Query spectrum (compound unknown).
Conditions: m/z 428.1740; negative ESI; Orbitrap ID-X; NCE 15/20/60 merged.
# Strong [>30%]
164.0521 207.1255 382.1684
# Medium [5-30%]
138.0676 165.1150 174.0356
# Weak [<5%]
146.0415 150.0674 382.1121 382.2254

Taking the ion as [M+HCOO]-, the neutral mass is 428.1740 - 44.9982 = 383.1758 Da.
33 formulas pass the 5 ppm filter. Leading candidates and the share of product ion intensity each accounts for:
C20H22FN5O2 +0.1 ppm, 98%
C15H23ClFN9 +2.3 ppm, 98%
C17H23F2N5O3 -2.9 ppm, 98%
C18H27FN3O3P -4.2 ppm, 96%
C19H27ClFN3O2 -4.7 ppm, 96%
Coverage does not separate C20H22FN5O2 from C15H23ClFN9; the formula is C20H22FN5O2 (+0.1 ppm, RDBE 12).
Peak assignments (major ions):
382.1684 C20H21FN5O2-, loss of formic acid from the adduct (CH2O2)
207.1255 C10H15N4O-, loss of C11H8FNO3
174.0356 C10H5FNO-, loss of C11H18N4O3
165.1150 C8H13N4-, loss of C13H10FNO4
150.0674 C7H8N3O-, loss of C14H15FN2O3
146.0415 C9H5FN-, loss of C12H18N4O4
138.0676 C6H8N3O-, loss of C15H15FN2O3
These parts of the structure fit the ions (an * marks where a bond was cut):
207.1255 *N1CCCC(c2[nH]ncc2NC(C)=O)C1
174.0356 *C(=O)Cc1c[nH]c2cc(F)ccc12
165.1150 *Nc1cn[nH]c1C1CCCN(*)C1
146.0415 *Cc1c[nH]c2cc(F)ccc12
Correct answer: CC(=O)Nc1cn[nH]c1C1CCCN(C(=O)Cc2c[nH]c3cc(F)ccc23)C1 with formula C20H22FN5O2
